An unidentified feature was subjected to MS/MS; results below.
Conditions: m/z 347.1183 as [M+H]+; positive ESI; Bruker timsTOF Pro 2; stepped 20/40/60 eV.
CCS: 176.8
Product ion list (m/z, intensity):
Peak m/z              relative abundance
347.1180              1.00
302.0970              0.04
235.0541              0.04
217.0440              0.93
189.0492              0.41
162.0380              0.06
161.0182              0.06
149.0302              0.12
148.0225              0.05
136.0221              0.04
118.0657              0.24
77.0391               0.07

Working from [M+H]+: M = 347.1183 - 1.0073 = 346.1110 Da.
Accurate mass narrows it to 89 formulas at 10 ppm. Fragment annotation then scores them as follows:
C13H19FN4O4S -0.2 ppm, 53%
C8H20ClFN8O2S +2.2 ppm, 78%
C10H17F3N4O6 +2.9 ppm, 76%
C16H18N4O3S +3.1 ppm, 100%
C15H20ClFN2O4 +4.2 ppm, 84%
best_formula=C16H18N4O3S ppm_error=+3.1 rdbe=10
Proposed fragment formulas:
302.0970 C15H16N3O2S+, loss of formamide (or NH3 + CO) (CH3NO)
217.0440 C11H9N2OS+, loss of C5H10N2O2
189.0492 C10H9N2S+, loss of C6H10N2O3
77.0391 C6H5+, loss of C10H14N4O3S; phenyl
Compound: 4-{2-[methyl(phenyl)amino]-1,3-thiazole-4-carbonyl}morpholine-2-carboxamide. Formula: C16H18N4O3S. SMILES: CN(c1ccccc1)c1nc(C(=O)N2CCOC(C(N)=O)C2)cs1.
Because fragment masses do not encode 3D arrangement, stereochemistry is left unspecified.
